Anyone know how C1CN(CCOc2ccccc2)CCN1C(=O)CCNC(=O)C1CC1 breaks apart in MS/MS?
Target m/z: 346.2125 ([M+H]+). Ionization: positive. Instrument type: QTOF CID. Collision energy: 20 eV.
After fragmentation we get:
98.061 3 C5H8NO+
140.071 24 C7H10NO2+
207.150 81 C12H19N2O+
261.160 8 C15H21N2O2+
278.187 4 C15H24N3O2+
346.213 100 C19H28N3O3+
CCS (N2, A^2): 180.9
